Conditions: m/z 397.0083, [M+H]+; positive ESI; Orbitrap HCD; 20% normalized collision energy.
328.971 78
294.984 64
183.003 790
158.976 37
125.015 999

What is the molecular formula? C18H15Cl3N2S
Key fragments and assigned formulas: 328.971 C15H12Cl3S+; 183.003 C9H8ClS+; 158.976 C7H5Cl2+; 125.015 C7H6Cl+
Canonical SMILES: Clc1ccc(CSC(Cn2ccnc2)c2ccc(Cl)cc2Cl)cc1
